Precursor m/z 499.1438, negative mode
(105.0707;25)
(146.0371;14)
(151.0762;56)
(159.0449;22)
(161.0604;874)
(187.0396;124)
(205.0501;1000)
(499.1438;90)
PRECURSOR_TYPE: [M-H]-. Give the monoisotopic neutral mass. 500.1530. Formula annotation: C22H28O13. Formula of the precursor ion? C22H27O13-. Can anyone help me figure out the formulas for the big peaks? 205.0501 C11H9O4-, 187.0396 C11H7O3-, 161.0604 C10H9O2-. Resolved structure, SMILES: c12ccoc1cc(OC1OC(COC3OCC(O)(CO)C3O)C(O)C(O)C1O)c(CCC(=O)O)c2. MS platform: Orbitrap ID-X. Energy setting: stepped or merged NCE 20/30/60.
